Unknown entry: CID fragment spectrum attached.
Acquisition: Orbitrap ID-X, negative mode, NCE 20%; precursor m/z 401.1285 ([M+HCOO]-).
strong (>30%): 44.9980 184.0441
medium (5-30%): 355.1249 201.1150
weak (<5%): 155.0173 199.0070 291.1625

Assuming [M+HCOO]-, subtracting the adduct gives 401.1285 - 44.9982 = 356.1303 Da for the neutral.
Elemental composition C18H20N4O2S (-1.1 ppm, RDBE 11), picked from 39 formulas within 5 ppm.
Which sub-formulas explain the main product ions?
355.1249 C18H19N4O2S-, loss of formic acid from the adduct (CH2O2)
201.1150 C11H13N4-, loss of C8H8O4S
184.0441 C8H10NO2S-, loss of C11H11N3O2
Here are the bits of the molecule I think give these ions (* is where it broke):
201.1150 *N(C)C1CCN(c2ccc(C#N)nc2)C1
184.0441 *N(C)S(=O)(=O)Cc1ccccc1
All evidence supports C18H20N4O2S with the connectivity CN(C1CCN(c2ccc(C#N)nc2)C1)S(=O)(=O)Cc1ccccc1.
